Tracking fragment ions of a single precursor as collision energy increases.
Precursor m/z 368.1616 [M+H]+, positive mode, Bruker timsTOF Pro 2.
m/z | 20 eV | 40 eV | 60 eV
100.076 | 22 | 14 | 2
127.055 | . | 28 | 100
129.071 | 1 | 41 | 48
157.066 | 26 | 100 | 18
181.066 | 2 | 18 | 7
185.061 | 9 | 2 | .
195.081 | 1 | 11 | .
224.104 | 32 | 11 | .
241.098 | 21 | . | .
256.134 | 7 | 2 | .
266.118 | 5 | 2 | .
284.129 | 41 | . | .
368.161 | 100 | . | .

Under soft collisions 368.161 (C20H22N3O4+) leads; under hard collisions 127.055 (C10H7+) leads.
1. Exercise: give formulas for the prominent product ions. 284.129 C17H18NO3+; 224.104 C10H14N3O3+; 157.066 C11H9O+; 129.071 C10H9+; 127.055 C10H7+; 100.076 C5H10NO+
2. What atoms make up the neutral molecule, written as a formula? C20H21N3O4
3. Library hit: 1-[(2R,4R)-4-methoxy-2-(5-methyl-1,3,4-oxadiazol-2-yl)pyrrolidin-1-yl]-2-(naphthalen-2-yloxy)ethan-1-one
4. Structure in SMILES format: O=C(COc1ccc2ccccc2c1)N1CC(OC)CC1c1nnc(C)o1
